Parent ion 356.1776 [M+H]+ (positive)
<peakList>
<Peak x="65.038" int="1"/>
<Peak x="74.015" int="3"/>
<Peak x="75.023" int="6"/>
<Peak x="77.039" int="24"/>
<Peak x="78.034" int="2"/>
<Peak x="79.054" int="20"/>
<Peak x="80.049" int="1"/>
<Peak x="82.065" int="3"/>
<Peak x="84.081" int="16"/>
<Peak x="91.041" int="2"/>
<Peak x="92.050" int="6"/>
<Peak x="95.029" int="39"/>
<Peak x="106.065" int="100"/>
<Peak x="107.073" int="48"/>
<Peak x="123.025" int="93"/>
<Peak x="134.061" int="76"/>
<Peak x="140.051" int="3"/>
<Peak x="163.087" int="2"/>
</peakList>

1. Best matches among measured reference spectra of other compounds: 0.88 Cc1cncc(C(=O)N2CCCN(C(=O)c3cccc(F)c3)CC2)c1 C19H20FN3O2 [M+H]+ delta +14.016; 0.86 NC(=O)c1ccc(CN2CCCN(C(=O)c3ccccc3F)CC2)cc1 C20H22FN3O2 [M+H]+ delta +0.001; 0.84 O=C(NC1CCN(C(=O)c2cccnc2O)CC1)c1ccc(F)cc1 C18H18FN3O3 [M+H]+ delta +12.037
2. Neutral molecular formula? C20H22FN3O2
3. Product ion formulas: 123.025 C7H4FO+; 107.073 C7H9N+; 106.065 C7H8N+; 95.029 C6H4F+; 92.050 C6H6N+; 84.081 C5H10N+; 79.054 C6H7+; 77.039 C6H5+
4. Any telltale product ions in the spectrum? 84.081 = tetrahydropyridinium (piperidine type); 77.039 = phenyl
5. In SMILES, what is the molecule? N(C(=O)c1ccccc1F)C1CCN(C(=O)Cc2ccc(C)nc2)CC1
6. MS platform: Bruker timsTOF Pro 2
7. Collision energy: 60 eV
8. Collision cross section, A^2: 180.9
